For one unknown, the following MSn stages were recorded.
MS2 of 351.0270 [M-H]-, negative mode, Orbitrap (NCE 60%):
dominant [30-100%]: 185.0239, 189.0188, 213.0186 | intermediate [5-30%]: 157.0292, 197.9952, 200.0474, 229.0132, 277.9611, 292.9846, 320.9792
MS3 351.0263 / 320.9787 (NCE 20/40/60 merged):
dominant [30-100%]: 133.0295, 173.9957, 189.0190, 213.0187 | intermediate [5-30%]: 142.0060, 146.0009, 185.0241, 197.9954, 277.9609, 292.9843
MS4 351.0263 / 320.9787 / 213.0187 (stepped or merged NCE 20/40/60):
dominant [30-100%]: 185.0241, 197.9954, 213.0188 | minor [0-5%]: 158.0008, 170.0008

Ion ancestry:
C16H12ClO7-, minus C2H6 gives C14H6ClO7-, minus C2HClO3 gives C12H5O4-
Q: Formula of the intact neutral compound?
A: C16H13ClO7
Q: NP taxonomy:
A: Shikimates and Phenylpropanoids > Coumarins
Q: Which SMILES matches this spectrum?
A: COC1=C(Cl)C(C)(O)c2c(oc(=O)c3c(O)cc(OC)cc23)C1=O
Q: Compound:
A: (1R)-2-chloro-1,7-dihydroxy-3,9-dimethoxy-1-methylbenzo[c]chromene-4,6-dione
Q: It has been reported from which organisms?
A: Rhizopycnis vagum
